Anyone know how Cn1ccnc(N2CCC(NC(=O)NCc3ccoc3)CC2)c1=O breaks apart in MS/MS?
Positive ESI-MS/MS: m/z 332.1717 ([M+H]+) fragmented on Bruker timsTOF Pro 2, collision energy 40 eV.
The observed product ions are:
81.0335 : 0.109
111.0553 : 0.077
125.0592 : 0.022
126.0669 : 0.048
138.0667 : 1.000
163.0875 : 0.034
164.0823 : 0.384
175.0872 : 0.042
177.0899 : 0.035
190.0984 : 0.066
192.1138 : 0.529
235.1196 : 0.233
CCS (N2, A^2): 176.7
